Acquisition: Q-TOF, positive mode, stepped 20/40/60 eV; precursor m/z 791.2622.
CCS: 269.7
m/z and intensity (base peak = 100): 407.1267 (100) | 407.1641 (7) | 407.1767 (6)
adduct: [2M+Na]+
neutral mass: 384.1368
formula: C18H20N6O2S
